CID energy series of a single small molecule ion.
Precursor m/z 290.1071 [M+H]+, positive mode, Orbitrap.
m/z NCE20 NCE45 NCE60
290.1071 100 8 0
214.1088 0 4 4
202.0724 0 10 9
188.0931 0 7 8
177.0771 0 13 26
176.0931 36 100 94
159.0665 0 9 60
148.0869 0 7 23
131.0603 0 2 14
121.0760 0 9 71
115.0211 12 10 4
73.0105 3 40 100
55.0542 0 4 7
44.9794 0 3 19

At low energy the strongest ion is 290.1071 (C13H16N5OS+), but at high energy 73.0105 (C3H5S+) outgrows it.
Formula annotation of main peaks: 176.0931 C8H10N5+; 159.0665 C8H7N4+; 131.0603 C8H7N2+; 121.0760 C7H9N2+; 115.0211 C5H7OS+; 73.0105 C3H5S+; 44.9794 CHS+
Best-fit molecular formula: C13H15N5OS
SMILES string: Cc1nc(-c2ccnc(NC(=O)CC3CSC3)c2)n[nH]1
